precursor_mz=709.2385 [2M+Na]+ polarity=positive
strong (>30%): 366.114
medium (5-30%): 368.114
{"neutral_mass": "343.1242", "formula": "C19H21NO3S", "fragments": "366.114 C19H21NNaO3S+", "instrument": "Bruker timsTOF Pro 2", "collision_energy": "stepped 20/40/60 eV", "ccs": "260.4"}
